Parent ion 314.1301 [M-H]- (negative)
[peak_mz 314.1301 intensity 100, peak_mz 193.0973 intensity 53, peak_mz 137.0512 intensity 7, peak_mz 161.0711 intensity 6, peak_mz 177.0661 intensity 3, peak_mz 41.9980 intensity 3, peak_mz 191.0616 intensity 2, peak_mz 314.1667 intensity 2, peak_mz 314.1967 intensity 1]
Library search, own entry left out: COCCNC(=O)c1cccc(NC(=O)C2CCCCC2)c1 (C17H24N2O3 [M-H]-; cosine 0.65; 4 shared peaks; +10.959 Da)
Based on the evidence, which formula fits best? C17H18FN3O2
Key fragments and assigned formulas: 193.0973 C10H13N2O2-; 177.0661 C9H9N2O2-; 161.0711 C9H9N2O-; 137.0512 C7H6FN2-
2D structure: c1cc(F)ccc1C=NNC(=O)C(C)Nc1ccccc1OC
Instrument: Orbitrap ID-X
CE: 20% (normalized)
